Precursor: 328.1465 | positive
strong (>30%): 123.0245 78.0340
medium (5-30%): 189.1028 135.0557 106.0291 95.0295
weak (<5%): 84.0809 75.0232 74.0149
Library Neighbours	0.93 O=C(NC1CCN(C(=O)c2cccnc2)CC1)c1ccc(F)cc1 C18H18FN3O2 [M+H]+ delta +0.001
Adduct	[M+H]+
Neutral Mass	327.1383
Formula	C18H18FN3O2
Precursor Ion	C18H19FN3O2+
Fragments	135.0557 C7H7N2O+; 123.0245 C7H4FO+; 106.0291 C6H4NO+; 95.0295 C6H4F+; 78.0340 C5H4N+
Smiles	O=C(NC1CCN(C(=O)c2ccccn2)CC1)c1ccc(F)cc1
Instrument	Bruker timsTOF Pro 2
Collision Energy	40 eV
Ccs	175.2
